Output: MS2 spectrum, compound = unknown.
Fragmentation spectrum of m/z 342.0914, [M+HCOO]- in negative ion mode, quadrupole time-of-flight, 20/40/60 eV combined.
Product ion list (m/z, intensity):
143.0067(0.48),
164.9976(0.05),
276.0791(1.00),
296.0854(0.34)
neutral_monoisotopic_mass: 297.0932. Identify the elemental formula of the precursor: C16H18ClFNO4-. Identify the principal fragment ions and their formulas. 296.0854 C15H16ClFNO2-; 276.0791 C15H15ClNO2-; 143.0067 C7H5ClF-. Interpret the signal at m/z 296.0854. C15H16ClFNO2-. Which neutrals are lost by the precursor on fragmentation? CH2O2 (formic acid from the adduct) to 296.0854. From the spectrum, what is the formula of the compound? C15H17ClFNO2. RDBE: 7. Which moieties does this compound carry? amide, benzene ring, aryl fluoride, aryl chloride. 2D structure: C1CC2(CCO1)CC2NC(=O)Cc1cccc(Cl)c1F.
